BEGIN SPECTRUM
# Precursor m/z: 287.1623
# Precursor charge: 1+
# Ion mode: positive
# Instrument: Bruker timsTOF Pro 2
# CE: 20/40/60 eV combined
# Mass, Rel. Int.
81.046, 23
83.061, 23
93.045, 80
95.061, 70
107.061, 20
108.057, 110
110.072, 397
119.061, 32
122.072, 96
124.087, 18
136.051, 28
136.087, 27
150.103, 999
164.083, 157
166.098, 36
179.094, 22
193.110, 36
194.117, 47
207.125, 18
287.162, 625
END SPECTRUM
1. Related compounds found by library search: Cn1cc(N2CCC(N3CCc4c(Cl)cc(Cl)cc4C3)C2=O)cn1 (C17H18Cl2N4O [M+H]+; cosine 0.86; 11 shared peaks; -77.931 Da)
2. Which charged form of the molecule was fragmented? [M+H]+
3. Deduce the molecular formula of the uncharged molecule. C14H18N6O
4. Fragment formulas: 194.117 C9H14N4O+; 164.083 C8H10N3O+; 150.103 C8H12N3+; 122.072 C6H8N3+; 110.072 C5H8N3+; 108.057 C5H6N3+; 95.061 C5H7N2+; 93.045 C5H5N2+
5. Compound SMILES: Cn1cc(N2CCC(N(C)Cc3cnccn3)C2=O)cn1
